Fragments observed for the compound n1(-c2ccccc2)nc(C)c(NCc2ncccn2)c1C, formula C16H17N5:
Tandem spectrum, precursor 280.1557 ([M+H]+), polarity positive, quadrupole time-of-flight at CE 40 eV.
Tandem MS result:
strong (>30%): 118.0654 186.1032 [C11H12N3+] 145.0761 187.1083 170.0805 102.0464
medium (5-30%): 77.0384 [C6H5+] 169.0762 [C11H9N2+] 129.0575 104.0495 171.0890 200.1191 [C12H14N3+] 107.0606 [C6H7N2+] 159.0921 [C10H11N2+] 130.0647 95.0603 [C5H7N2+] 134.0720 172.0889 [C10H10N3+] 144.0808 183.0920 [C12H11N2+]
